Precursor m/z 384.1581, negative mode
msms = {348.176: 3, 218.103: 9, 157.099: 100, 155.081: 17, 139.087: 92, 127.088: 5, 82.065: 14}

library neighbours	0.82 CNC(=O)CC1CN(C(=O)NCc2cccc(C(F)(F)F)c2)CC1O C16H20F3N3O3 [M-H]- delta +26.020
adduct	[M+HCOO]-
formula	C16H22FN3O4
fragments	157.099 C7H13N2O2-, 155.081 C7H11N2O2-, 139.087 C7H11N2O-, 127.088 C6H11N2O-, 82.065 C5H8N-
smiles	C(=O)(CC1CN(C(=O)NCc2c(F)cccc2OC)CC1O)NC
instrument	Bruker timsTOF Pro 2
collision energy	40 eV
ccs	199.1
